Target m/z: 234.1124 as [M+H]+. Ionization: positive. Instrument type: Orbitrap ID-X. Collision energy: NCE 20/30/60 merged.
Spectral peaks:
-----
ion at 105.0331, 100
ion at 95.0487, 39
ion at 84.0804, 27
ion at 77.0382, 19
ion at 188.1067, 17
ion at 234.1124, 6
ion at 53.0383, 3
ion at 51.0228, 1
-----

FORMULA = C13H15NO3
SMILES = CC1(C(=O)O)CCCN1C(=O)c1ccccc1
